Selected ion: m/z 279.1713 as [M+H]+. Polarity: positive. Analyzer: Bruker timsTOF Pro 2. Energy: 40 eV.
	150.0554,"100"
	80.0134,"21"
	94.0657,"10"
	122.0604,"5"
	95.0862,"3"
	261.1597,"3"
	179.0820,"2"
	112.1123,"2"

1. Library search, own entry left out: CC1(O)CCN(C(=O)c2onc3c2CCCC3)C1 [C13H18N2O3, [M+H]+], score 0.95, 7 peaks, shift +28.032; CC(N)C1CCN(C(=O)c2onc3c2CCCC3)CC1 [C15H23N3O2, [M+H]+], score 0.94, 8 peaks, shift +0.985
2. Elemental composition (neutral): C15H22N2O3
3. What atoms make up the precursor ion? C15H23N2O3+
4. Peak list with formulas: 261.1597 C15H21N2O2+; 150.0554 C8H8NO2+; 122.0604 C7H8NO+; 95.0862 C7H11+; 94.0657 C6H8N+; 80.0134 C4H2NO+
5. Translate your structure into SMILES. c1(C(=O)N2CCC(O)C(C)(C)C2)onc2c1CCCC2
